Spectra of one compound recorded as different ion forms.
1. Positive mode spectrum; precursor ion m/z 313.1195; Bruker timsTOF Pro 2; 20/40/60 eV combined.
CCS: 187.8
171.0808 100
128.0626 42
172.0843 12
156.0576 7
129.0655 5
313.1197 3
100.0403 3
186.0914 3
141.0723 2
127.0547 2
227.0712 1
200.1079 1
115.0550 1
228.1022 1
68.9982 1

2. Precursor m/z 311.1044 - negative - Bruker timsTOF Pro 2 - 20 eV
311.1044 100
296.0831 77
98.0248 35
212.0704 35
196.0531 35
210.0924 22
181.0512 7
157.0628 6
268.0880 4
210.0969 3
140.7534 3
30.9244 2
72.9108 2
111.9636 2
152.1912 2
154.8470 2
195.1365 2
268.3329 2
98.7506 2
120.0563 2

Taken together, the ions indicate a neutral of 312.1122 from 313.1195 as [M+H]+, 312.1117 from 311.1044 as [M-H]-.
FORMULA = C17H16N2O4
FRAGMENTS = from the [M+H]+ precursor, 171.0808 C12H11O+, 156.0576 C11H8O+, 128.0626 C10H8+
SMILES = COc1ccc2cc(CNC(=O)c3cc(=O)n(C)o3)ccc2c1
